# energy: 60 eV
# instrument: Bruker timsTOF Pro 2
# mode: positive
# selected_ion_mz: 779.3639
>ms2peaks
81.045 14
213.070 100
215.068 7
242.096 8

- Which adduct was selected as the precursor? [2M+H]+
- Neutral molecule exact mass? 389.1773
- Any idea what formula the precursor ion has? C40H55N6O6S2+
- Which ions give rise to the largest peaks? 81.045 C4H5N2+
- Annotation, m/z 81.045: C4H5N2+
- Elemental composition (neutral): C20H27N3O3S
- Rings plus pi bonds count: 9
- Which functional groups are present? secondary amine, benzene ring, pyrazole
- Enter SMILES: CC1(n2cc(CNCC3CCOC3c3ccccc3)cn2)CCS(=O)(=O)C1
